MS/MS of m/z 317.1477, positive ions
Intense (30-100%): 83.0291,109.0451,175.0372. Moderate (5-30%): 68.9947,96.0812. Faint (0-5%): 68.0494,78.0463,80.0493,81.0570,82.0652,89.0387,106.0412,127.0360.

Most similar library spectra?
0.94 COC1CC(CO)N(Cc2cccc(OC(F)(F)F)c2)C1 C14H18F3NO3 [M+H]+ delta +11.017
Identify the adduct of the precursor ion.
[M+H]+
Candidate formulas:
C15H19F3N2O2 (+1.8 ppm), C9H21FN4O7 (+3.2 ppm), C9H24N4O6S (-3.9 ppm), C15H22F2N2OS (-5.3 ppm), C14H21FN2O5 (-9.6 ppm); 42 CHNOPSFCl formulas within 10 ppm
Give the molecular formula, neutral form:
C15H19F3N2O2
Any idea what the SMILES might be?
NC(=O)CC1CCCN(Cc2cccc(OC(F)(F)F)c2)C1
Instrument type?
Bruker timsTOF Pro 2
Which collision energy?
60 eV
Collision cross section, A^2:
171.2
